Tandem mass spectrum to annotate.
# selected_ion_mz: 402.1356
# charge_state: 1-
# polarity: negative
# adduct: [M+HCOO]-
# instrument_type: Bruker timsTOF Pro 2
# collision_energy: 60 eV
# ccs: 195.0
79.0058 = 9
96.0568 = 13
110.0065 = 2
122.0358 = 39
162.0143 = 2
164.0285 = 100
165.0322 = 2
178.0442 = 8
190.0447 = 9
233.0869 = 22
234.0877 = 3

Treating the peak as [M+HCOO]- leaves a neutral of 402.1356 - 44.9982 = 357.1374 Da.
Entry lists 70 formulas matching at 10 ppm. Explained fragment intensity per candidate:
C16H19N7OS +0.6 ppm, 100%
C15H21ClFN5O2 +1.7 ppm, 100%
C15H20F5NO3 +3.0 ppm, 100%
C13H17F2N7O3 +3.6 ppm, 100%
C15H23N3O5S +4.4 ppm, 100%
Fragment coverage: C16H19N7OS equals C15H20F5NO3. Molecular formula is C16H19N7OS (+0.6 ppm, RDBE 11).
What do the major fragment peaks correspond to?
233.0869 C11H13N4S-, loss of C6H7N3O3
190.0447 C9H8N3S-, loss of C8H12N4O3
178.0442 C8H8N3S-, loss of C9H12N4O3
164.0285 C7H6N3S-, loss of C10H14N4O3
122.0358 C5H4N3O-, loss of C12H16N4O2S
96.0568 C4H6N3-, loss of C13H14N4O3S
Substructure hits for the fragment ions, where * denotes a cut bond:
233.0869 *N1CCN(c2ncnc3sc(C)cc23)CC1
164.0285 *N(*)c1ncnc2sc(C)cc12
122.0358 *C(=O)Cc1cnnn1C
96.0568 *Cc1cnnn1C
All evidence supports C16H19N7OS with the connectivity n1cnc(N2CCN(C(=O)Cc3cnnn3C)CC2)c2cc(C)sc12.
